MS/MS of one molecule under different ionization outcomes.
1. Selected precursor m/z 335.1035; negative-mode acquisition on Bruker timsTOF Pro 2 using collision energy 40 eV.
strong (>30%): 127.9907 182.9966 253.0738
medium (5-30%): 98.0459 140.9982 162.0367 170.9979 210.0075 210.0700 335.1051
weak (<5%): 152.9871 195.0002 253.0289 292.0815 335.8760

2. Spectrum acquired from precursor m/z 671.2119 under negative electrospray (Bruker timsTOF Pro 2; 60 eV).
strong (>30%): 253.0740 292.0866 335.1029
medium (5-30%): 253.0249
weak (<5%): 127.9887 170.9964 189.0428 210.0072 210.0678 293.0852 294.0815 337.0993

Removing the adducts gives 336.1108 from 335.1035 as [M-H]-; 336.1096 from 671.2119 as [2M-H]-.
Question: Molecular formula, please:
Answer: C14H17ClN6O2
Question: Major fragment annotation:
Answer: from the [2M-H]- precursor, 335.1029 C14H16ClN6O2-, 253.0249 C8H6ClN6O2-
Question: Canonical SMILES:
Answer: O=C(NCc1nnn[nH]1)c1cnc(OC2CCCCC2)c(Cl)c1
Question: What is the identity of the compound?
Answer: 5-chloro-6-(cyclohexyloxy)-N-[(1H-1,2,3,4-tetrazol-5-yl)methyl]pyridine-3-carboxamide
